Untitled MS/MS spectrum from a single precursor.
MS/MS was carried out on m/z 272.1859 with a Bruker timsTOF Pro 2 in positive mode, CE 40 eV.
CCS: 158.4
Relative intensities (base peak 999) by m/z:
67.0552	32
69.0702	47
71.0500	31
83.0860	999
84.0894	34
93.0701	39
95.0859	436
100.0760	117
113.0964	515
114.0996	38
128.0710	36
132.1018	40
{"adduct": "[M+H]+", "formula": "C14H25NO4", "smiles": "COCC1COCCN1C(=O)C1OCCC1C(C)C"}
